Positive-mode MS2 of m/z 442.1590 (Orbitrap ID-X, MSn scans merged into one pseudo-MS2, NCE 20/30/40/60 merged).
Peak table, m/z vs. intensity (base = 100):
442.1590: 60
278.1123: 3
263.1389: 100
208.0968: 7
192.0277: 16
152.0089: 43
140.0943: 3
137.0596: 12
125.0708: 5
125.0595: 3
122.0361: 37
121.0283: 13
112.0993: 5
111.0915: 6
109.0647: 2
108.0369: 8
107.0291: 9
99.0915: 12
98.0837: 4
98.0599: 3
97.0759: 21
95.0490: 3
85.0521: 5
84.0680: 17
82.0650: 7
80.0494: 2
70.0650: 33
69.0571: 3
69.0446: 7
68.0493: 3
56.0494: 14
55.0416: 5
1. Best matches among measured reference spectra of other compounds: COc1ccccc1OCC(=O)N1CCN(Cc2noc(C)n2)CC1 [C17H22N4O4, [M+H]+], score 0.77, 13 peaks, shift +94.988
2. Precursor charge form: [M+H]+
3. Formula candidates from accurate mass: C23H24FN3O3S (-1.2 ppm), C16H31Cl2F2NO6 (+4.7 ppm), C21H29FNO4PS (-4.9 ppm); 105 CHNOPSFCl formulas within 5 ppm
4. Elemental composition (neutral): C23H24FN3O3S
5. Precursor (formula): C23H25FN3O3S+
6. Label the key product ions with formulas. 263.1389 C14H19N2O3+, 192.0277 C10H7FNS+, 137.0596 C8H9O2+, 121.0283 C7H5O2+, 97.0759 C5H9N2+, 84.0680 C4H8N2+, 70.0650 C4H8N+, 56.0494 C3H6N+
7. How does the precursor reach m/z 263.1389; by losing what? C9H6FNS
8. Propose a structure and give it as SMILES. C(c1nc(-c2ccc(F)cc2)cs1)N1CCN(C(=O)COc2ccccc2OC)CC1
